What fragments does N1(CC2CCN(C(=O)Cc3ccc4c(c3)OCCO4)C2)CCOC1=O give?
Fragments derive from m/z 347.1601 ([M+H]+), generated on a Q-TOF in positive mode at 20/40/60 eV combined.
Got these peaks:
**large (above 30% of base peak)** 149.0607 [C9H9O2+] / 171.1138 [C8H15N2O2+] / 347.1609 [C18H23N2O5+]
**medium (5-30%)** 123.0450 [C7H7O2+] / 142.0873 [C7H12NO2+]
